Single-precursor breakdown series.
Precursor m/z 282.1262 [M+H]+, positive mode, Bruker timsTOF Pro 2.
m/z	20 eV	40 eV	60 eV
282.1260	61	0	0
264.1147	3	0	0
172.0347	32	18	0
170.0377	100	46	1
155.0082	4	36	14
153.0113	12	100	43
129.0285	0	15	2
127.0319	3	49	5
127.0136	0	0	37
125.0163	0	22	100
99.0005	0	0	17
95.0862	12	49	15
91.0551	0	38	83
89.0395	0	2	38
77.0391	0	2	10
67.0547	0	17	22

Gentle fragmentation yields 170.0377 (C8H9ClNO+) as the main ion, while stronger fragmentation makes 125.0163 (C7H6Cl+) the main ion.
FRAGMENTS	170.0377 C8H9ClNO+, 153.0113 C8H6ClO+, 127.0319 C7H8Cl+, 125.0163 C7H6Cl+, 95.0862 C7H11+, 91.0551 C7H7+, 89.0395 C7H5+, 77.0391 C6H5+
FORMULA	C15H20ClNO2
SMILES	Cc1cccc(C(=O)NC2CCC(CO)CC2)c1Cl
